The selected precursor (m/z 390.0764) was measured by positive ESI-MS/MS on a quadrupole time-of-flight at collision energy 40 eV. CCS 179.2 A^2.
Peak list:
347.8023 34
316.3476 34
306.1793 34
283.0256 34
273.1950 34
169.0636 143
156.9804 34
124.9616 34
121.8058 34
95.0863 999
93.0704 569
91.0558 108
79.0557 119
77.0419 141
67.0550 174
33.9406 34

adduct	[M+Na]+
candidate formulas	C15H17F4NO3S (+1.8 ppm), C12H17Cl2F2N7 (-5.1 ppm), C10H16ClF2N9S (-9.3 ppm); 124 CHNOPSFCl formulas within 10 ppm
formula	C15H17F4NO3S
fragments	95.0863 C7H11+; 93.0704 C7H9+; 67.0550 C5H7+
name	N-(dicyclopropylmethyl)-2-fluoro-N-methyl-6-(trifluoromethoxy)benzene-1-sulfonamide
smiles	CN(C(C1CC1)C1CC1)S(=O)(=O)c1c(F)cccc1OC(F)(F)F
